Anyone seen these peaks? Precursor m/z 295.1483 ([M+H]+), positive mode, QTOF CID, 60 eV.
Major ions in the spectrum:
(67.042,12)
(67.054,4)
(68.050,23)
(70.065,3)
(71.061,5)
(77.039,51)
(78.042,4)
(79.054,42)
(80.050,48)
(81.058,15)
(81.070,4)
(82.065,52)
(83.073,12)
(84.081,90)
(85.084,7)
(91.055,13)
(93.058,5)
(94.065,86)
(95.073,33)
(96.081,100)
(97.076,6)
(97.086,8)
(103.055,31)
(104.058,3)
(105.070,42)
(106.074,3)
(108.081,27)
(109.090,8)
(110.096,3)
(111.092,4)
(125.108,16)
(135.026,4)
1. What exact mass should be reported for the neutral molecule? 294.1402
2. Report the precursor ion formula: C15H23N2O2S+
3. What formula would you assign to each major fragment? 96.081 C6H10N+, 94.065 C6H8N+, 84.081 C5H10N+
4. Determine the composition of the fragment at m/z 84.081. C5H10N+
5. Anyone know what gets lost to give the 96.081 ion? C9H13NO2S
6. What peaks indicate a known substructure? 84.081 = tetrahydropyridinium (piperidine type), 77.039 = phenyl
7. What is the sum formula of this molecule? C15H22N2O2S
8. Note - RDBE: 6
9. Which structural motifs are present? secondary amine, sulfonamide, benzene ring, piperidine, pyrrolidine
10. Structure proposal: CCc1ccccc1S(=O)(=O)N1CCCC2CNCC21
